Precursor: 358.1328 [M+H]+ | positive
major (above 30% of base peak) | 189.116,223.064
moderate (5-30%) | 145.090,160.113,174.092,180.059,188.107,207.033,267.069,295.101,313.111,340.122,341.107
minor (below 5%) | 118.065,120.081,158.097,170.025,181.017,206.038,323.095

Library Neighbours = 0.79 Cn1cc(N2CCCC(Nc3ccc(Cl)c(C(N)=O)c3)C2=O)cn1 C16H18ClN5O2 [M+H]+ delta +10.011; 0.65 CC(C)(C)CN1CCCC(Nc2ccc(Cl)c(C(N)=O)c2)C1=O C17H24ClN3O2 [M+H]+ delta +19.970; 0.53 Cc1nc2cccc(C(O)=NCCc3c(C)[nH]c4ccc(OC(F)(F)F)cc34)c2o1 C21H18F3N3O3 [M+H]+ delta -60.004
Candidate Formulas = C16H23NO6S (+2.6 ppm), C19H20ClN3O2 (+3.1 ppm), C12H25ClN3O5P (+9.8 ppm); 73 CHNOPSFCl formulas within 10 ppm
Formula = C19H20ClN3O2
Fragments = 341.107 C19H18ClN2O2+, 340.122 C19H19ClN3O+, 295.101 C18H16ClN2+, 267.069 C16H12ClN2+, 223.064 C11H12ClN2O+, 188.107 C12H14NO+, 180.059 C10H11ClN+, 160.113 C11H14N+
Rdbe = 11
Smiles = Cc1ccccc1N1CCCC(Nc2ccc(Cl)c(C(N)=O)c2)C1=O
Name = 2-chloro-5-{[1-(2-methylphenyl)-2-oxopiperidin-3-yl]amino}benzamide
Instrument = Bruker timsTOF Pro 2
Collision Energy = 40 eV
